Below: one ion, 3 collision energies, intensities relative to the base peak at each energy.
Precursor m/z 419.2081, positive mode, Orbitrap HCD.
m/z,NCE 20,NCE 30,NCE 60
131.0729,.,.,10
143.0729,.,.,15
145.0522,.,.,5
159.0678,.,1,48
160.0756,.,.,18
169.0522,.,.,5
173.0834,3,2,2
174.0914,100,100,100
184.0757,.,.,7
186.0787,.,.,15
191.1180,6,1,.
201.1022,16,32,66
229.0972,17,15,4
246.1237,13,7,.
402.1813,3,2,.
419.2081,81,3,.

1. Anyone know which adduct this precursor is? [M+H]+
2. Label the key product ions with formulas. 246.1237 C13H16N3O2+; 229.0972 C13H13N2O2+; 201.1022 C12H13N2O+; 186.0787 C11H10N2O+; 174.0914 C11H12NO+; 160.0756 C10H10NO+; 159.0678 C10H9NO+; 143.0729 C10H9N+
3. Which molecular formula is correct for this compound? C24H26N4O3
4. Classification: Organoheterocyclic compounds > Azoles > Pyrazoles
5. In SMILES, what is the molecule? COc1ccc(-c2n[nH]c(C)c2CC(=O)NCCc2c[nH]c3ccc(OC)cc23)cc1
